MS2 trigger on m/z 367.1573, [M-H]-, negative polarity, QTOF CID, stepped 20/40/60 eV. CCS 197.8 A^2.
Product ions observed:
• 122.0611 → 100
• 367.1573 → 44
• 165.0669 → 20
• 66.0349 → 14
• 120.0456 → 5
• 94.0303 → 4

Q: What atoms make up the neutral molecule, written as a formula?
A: C20H21FN4O2
Q: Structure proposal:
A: Cc1c(C(C)NC(=O)c2onc3c2CCCC3)cnn1-c1ccc(F)cc1
